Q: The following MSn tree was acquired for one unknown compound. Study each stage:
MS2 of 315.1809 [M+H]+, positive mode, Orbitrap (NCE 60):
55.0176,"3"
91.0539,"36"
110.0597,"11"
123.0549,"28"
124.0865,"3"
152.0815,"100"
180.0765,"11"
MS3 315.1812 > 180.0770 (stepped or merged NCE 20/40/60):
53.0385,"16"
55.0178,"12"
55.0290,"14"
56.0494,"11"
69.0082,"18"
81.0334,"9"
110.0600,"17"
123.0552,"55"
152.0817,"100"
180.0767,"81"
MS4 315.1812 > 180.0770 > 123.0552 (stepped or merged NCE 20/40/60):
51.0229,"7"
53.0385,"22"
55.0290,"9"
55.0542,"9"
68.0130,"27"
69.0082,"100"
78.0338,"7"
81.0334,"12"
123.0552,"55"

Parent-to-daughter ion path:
C17H23N4O2+ -(C9H13N)-> C8H10N3O2+ -(C2H3NO)-> C6H7N2O+
FORMULA: C17H22N4O2
SMILES: CCc1cc(=O)n(CC(=O)N(CC)Cc2ccccc2)c(N)n1
